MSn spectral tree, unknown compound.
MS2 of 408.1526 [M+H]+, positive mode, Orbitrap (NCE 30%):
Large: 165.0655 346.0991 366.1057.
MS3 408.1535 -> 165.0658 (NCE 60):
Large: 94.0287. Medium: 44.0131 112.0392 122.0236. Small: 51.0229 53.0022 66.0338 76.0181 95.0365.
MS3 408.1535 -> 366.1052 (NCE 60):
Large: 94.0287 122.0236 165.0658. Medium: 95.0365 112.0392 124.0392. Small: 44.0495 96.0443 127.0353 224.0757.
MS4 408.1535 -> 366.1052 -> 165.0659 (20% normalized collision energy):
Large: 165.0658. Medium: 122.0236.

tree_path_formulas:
C20H21F3N3O3+ -(C12H12F3NO)-> C8H9N2O2+
Question: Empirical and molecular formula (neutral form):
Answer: C20H20F3N3O3
Question: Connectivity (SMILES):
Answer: CC(C)Oc1cncc(C(=O)N2CCNC(=O)C2c2ccc(C(F)(F)F)cc2)c1
